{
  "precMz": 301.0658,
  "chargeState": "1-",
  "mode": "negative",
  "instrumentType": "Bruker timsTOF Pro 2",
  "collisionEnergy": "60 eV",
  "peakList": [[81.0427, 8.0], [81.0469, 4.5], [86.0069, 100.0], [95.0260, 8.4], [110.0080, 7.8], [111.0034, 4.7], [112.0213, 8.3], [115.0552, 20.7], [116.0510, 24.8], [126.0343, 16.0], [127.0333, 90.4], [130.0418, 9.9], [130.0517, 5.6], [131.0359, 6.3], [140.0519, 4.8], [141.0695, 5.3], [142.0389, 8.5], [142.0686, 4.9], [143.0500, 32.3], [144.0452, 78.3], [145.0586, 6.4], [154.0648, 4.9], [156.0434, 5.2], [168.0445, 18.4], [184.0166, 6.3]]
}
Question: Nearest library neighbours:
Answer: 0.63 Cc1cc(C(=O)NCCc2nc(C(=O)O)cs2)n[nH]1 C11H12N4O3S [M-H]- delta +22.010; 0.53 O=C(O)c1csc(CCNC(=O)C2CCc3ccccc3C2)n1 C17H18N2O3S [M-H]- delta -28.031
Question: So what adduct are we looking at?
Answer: [M-H]-
Question: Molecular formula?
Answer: C15H14N2O3S
Question: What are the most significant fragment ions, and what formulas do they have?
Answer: 144.0452 C9H6NO-; 143.0500 C10H7O-; 127.0333 C5H7N2S-; 116.0510 C8H6N-; 86.0069 C3H4NS-
Question: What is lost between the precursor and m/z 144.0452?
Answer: C6H7NO2S
Question: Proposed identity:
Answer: 2-[2-({bicyclo[4.2.0]octa-1,3,5-trien-7-yl}formamido)ethyl]-1,3-thiazole-4-carboxylic acid
Question: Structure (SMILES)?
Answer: O=C(O)c1csc(CCNC(=O)C2Cc3ccccc32)n1
